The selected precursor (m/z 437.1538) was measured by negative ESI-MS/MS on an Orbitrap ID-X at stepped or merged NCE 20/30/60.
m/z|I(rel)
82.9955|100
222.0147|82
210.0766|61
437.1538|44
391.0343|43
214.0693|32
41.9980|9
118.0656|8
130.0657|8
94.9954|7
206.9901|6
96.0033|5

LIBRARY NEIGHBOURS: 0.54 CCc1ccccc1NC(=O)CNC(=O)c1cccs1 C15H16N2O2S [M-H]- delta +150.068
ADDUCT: [M-H]-
NEUTRAL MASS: 438.1613
FORMULA: C24H26N2O4S
SMILES: COc1cc(C(=O)NCC(c2cccs2)N2CCc3ccccc32)cc(OC)c1OC
